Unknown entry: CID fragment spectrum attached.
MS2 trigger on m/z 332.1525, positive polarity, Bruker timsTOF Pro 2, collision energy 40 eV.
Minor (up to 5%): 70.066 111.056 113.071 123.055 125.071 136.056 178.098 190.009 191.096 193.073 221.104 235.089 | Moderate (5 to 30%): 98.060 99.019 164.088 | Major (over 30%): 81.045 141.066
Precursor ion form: [M+H]+
Neutral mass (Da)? 331.1445
Which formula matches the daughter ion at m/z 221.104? C10H13N4O2+
Assign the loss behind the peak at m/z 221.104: C6H6FN
So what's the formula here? C16H18FN5O2
Functional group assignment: lactam; urea; benzene ring; pyrazole; aryl fluoride
SMILES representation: O=C(NCc1cc[nH]n1)NC1CCCN(c2cccc(F)c2)C1=O
Compound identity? 1-[1-(3-fluorophenyl)-2-oxopiperidin-3-yl]-3-[(1H-pyrazol-3-yl)methyl]urea
